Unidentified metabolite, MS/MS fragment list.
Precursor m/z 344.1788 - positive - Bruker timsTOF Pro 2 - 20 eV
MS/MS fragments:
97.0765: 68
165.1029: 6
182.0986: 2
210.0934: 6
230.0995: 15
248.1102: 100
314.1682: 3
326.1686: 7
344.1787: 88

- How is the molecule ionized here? [M+H]+
- Fragment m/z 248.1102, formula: C11H16F2NO3+
- Empirical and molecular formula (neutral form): C16H23F2N3O3
- Structure, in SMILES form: Cc1c(C2OCCC2NC(=O)C(F)(F)C2(O)CCCC2)cnn1C
